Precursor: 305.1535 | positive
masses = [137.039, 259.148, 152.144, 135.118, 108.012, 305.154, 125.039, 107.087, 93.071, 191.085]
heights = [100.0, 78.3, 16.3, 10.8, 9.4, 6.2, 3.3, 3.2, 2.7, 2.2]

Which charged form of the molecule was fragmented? [M+H]+
Uncharged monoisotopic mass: 304.1457
Assigned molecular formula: C13H24N2O4S
Fragment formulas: 259.148 C12H23N2O2S+; 152.144 C10H18N+; 135.118 C10H15+
Characteristic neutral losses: CH2O2 (formic acid (or H2O + CO)) to 259.148
What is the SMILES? C1(C(C2CCC2)C(NS(=O)(=O)N(C)C)C(=O)O)CCC1
Which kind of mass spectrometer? Bruker timsTOF Pro 2
Collision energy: 20 eV
Collision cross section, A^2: 167.0
